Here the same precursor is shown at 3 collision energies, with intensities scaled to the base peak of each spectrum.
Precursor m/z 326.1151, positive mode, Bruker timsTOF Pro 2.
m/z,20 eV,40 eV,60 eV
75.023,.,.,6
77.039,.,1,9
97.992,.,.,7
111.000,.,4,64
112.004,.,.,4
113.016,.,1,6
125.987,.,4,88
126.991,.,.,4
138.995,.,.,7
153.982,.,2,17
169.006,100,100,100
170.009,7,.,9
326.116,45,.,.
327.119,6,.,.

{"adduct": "[M+H]+", "fragments": "169.006 C8H6ClO2+; 153.982 C7H3ClO2+; 125.987 C6H3ClO+; 111.000 C6H4Cl+", "formula": "C16H20ClNO4", "smiles": "OC(=O)CCC1CCCN(C(=O)c2ccc(Cl)cc2OC)C1"}
